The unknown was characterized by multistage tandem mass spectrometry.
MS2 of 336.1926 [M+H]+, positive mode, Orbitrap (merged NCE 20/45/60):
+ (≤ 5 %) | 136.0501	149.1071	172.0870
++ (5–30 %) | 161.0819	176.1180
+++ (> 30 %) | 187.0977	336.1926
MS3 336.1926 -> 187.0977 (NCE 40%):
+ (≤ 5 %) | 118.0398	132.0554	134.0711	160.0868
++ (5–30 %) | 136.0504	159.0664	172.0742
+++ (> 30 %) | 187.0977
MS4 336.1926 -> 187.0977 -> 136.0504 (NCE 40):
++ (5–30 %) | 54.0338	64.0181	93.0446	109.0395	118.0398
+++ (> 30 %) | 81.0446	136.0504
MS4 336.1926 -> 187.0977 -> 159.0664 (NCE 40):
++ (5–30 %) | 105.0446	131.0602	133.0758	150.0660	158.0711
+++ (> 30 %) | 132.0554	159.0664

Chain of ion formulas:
C18H22N7+ -(C8H11N3)-> C10H11N4+ -(C2H4)-> C8H7N4+
Which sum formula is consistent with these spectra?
C18H21N7
Record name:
4-cyclopropyl-2-methyl-6-(4-{pyrazolo[1,5-a]pyrazin-4-yl}piperazin-1-yl)pyrimidine
Structure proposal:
Cc1nc(C2CC2)cc(N2CCN(c3nccn4nccc34)CC2)n1
